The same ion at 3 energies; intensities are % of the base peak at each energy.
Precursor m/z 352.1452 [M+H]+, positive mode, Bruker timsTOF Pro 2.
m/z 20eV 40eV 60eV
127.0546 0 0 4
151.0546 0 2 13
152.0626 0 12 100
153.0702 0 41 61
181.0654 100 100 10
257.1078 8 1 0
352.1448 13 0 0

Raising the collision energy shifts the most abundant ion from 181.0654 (C13H9O+) to 152.0626 (C12H8+).
MolecularFormula: C23H17N3O
Structure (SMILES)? O=C(c1ccc(-c2ccccc2)cc1)N(c1ccccn1)c1ccccn1
